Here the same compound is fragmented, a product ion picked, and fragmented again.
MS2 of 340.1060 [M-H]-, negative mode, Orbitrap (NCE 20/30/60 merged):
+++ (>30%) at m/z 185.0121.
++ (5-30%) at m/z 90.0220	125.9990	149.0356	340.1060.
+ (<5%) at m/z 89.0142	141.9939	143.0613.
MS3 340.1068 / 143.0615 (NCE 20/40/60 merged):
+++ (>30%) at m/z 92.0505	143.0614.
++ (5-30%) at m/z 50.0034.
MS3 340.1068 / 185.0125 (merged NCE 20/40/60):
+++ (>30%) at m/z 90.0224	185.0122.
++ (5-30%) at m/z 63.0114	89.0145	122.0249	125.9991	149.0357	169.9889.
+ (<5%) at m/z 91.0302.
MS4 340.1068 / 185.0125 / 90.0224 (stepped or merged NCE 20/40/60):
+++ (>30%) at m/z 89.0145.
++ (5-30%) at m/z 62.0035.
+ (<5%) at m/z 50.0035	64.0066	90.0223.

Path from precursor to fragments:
C15H19ClN3O4-, minus C8H13NO2 gives C7H6ClN2O2-, minus C2H4ClO2 gives C5H2N2-
Question: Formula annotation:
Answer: C15H20ClN3O4
Question: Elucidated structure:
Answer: COC(=O)c1ncc(NC(=O)NCC2CCCC(C)O2)cc1Cl
